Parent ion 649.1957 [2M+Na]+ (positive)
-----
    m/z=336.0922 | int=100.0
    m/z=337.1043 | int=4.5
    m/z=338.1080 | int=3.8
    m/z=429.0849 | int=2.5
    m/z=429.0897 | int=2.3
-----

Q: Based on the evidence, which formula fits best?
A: C14H14F3N3O2
Q: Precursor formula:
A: C28H28F6N6NaO4+
Q: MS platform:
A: Bruker timsTOF Pro 2
Q: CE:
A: 20 eV
Q: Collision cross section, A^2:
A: 233.8
